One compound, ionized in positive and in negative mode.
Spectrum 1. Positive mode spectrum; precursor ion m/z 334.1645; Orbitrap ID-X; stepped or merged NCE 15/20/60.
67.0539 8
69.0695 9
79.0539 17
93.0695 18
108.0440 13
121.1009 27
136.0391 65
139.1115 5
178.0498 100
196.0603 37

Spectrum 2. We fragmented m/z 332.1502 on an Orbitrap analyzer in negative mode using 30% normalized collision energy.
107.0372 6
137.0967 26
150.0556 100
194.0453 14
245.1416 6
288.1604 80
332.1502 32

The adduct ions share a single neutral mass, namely 333.1572 from 334.1645 as [M+H]+; 333.1575 from 332.1502 as [M-H]-.
Formula	C18H23NO5
Fragments	from the [M+H]+ precursor, 196.0603 C9H10NO4+; 178.0498 C9H8NO3+; 136.0391 C7H6NO2+; 121.1009 C9H13+; 93.0695 C7H9+
Smiles	CC(=O)Oc1ccc(NC(=O)CCC2CCCCC2)c(C(=O)O)c1
